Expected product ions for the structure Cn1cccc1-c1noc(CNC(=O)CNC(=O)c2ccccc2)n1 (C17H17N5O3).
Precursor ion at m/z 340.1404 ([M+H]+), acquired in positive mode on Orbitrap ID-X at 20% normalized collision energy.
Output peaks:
105.0335[2.8] = C7H5O+
122.0711[100.0] = C6H8N3+
134.0598[2.4] = C8H8NO+
162.0547[31.9] = C9H8NO2+
179.0926[10.4] = C8H11N4O+
219.0762[2.8]
